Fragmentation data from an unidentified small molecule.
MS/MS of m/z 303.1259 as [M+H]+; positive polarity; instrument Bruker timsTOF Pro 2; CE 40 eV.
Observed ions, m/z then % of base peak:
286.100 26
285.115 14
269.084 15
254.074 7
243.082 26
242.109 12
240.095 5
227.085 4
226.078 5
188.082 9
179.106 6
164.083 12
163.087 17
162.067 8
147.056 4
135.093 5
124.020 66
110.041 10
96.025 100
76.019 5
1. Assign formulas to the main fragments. 286.100 C15H13FN3O2+; 285.115 C15H14FN4O+; 269.084 C14H10FN4O+; 124.020 C6H3FNO+; 96.025 C5H3FN+
2. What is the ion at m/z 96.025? C5H3FN+
3. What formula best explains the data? C15H15FN4O2
4. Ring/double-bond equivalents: 10
5. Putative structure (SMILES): CN(C)c1ccc(C(N)=O)cc1NC(=O)c1cncc(F)c1
